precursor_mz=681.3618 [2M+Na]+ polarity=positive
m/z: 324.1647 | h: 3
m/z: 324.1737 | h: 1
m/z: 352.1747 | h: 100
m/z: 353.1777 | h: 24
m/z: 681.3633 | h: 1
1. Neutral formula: C17H23N5O2
2. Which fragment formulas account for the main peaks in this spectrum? 352.1747 C17H23N5NaO2+
3. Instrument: Bruker timsTOF Pro 2
4. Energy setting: 20 eV
5. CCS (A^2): 260.7
